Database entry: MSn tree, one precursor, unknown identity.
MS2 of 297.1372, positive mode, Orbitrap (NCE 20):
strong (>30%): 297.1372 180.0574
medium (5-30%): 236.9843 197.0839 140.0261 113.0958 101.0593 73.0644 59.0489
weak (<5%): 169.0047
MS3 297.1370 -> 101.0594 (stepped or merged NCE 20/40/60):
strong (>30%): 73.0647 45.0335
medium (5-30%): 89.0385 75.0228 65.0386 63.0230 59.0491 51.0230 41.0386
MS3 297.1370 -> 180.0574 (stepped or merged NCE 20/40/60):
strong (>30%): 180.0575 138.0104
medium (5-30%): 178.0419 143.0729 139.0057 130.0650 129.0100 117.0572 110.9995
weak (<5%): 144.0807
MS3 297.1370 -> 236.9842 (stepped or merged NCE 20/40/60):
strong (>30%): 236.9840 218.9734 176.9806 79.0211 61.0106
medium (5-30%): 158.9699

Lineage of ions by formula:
C15H22ClN2O2+ -(C10H13ClN2)-> C5H9O2+
C15H22ClN2O2+ -(C5H11NO2)-> C10H11ClN+
C15H22ClN2O2+ -(C2H20O)-> C13H2ClN2O+
Question: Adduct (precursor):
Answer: [M+H]+
Question: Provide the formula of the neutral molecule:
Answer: C15H21ClN2O2
Question: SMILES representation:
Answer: COCC(C)C(=O)NC1CCN(c2ccc(Cl)cc2)C1
